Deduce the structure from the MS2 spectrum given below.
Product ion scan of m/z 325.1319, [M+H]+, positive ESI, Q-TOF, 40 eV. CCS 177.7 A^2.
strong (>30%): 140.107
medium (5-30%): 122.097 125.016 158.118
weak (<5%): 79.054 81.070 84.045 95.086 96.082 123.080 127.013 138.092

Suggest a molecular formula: C16H21ClN2O3. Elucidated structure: c1ccc(CNC(=O)N2CCCCC2CCC(=O)O)cc1Cl. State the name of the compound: 3-(1-{[(3-chlorophenyl)methyl]carbamoyl}piperidin-2-yl)propanoic acid.
